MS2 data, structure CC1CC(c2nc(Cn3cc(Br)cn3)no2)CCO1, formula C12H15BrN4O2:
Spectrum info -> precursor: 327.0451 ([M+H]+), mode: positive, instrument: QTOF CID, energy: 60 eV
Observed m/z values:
strong (>30%): 158.956 [C4H4BrN2+] 200.978 [C5H6BrN4+]
medium (5-30%): 80.038 [C4H4N2+] 104.934 131.945 146.956 [C3H4BrN2+] 173.966
weak (<5%): 79.029 [C4H3N2+] 79.055 [C6H7+] 81.071 [C6H9+] 93.046 [C5H5N2+] 95.050 105.928 122.061 [C7H8NO+] 130.949 145.948 [C3H3BrN2+]
CCS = 168.6
